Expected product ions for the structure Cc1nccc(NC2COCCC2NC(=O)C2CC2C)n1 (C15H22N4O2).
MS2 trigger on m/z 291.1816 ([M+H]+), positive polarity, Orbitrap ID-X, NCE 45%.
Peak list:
strong (>30%): 83.0494 110.0717 192.1142 209.1411
medium (5-30%): 55.0544 100.0760 122.0718 162.1035 164.0828 168.1142 174.1036 273.1732
